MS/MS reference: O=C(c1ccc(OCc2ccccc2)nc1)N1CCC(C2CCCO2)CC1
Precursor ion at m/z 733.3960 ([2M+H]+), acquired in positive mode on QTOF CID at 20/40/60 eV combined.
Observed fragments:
(367.2017,100) [C22H27N2O3+]
(91.0548,20) [C7H7+]
(212.0716,15) [C13H10NO2+]
(182.1182,7) [C10H16NO2+]
(138.1284,3) [C9H16N+]
CCS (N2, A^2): 272.8
